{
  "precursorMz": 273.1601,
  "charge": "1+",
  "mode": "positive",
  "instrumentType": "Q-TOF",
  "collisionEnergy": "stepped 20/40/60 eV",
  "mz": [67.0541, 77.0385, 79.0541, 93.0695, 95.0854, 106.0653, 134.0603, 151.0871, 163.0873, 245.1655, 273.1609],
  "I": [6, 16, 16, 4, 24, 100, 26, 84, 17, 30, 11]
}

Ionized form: [M+H-H2O]+. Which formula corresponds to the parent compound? C16H22N2O3. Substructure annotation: carboxylic acid; amide; pyridine. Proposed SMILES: CCc1ccnc(C(=O)NCC2(C(=O)O)CCCCC2)c1.
